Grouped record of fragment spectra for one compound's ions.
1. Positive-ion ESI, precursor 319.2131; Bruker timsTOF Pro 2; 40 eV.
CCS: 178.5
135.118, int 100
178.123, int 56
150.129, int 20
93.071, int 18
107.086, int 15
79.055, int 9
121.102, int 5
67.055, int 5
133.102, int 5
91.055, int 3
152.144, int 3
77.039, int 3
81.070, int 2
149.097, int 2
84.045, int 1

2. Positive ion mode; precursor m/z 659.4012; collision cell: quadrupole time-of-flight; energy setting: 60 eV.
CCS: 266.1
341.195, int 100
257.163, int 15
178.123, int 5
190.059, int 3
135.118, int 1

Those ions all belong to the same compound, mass 318.2058 from 319.2131 as [M+H]+, 318.2060 from 659.4012 as [2M+Na]+.
Formula: C17H26N4O2
Exercise: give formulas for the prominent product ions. from the [M+H]+ precursor, 178.123 C11H16NO+; 150.129 C10H16N+; 135.118 C10H15+; 107.086 C8H11+; 93.071 C7H9+
Canonical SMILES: CCC(NC(=O)N1CC2CC3CC(C2)CC1C3)c1noc(C)n1
